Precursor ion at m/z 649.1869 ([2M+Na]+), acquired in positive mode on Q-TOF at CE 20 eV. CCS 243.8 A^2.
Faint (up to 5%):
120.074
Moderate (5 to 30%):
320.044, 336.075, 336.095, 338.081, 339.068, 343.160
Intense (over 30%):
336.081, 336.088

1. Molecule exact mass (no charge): 313.0984
2. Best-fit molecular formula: C14H19NO5S
